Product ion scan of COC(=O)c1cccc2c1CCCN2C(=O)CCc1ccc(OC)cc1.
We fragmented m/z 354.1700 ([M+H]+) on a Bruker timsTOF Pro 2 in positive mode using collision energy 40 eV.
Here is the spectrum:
91.055:26[C7H7+] 120.081:31[C8H10N+] 121.065:1000[C8H9O+] 132.082:36[C9H10N+] 133.089:34[C9H11N+] 160.076:121[C10H10NO+] 164.072:79[C9H10NO2+] 192.103:81[C11H14NO2+].
CCS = 187.1
